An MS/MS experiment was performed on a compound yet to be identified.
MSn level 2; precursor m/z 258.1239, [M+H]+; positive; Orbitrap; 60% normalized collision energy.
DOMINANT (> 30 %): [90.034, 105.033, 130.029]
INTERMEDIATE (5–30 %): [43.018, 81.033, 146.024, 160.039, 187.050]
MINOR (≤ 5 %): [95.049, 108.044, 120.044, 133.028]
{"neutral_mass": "257.1164", "precursor_ion": "C14H16N3O2+", "fragments": "187.050 C10H7N2O2+, 130.029 C8H4NO+, 105.033 C7H5O+, 90.034 C6H4N+, 81.033 C5H5O+", "neutral_losses": "C4H9N (pyrrolidine) to 187.050", "diagnostic_ions": "105.033 = benzoyl", "formula": "C14H15N3O2", "rdbe": "9", "groups": "amide; benzene ring; pyrrolidine", "smiles": "Cc1nnc(-c2ccccc2C(=O)N2CCCC2)o1"}
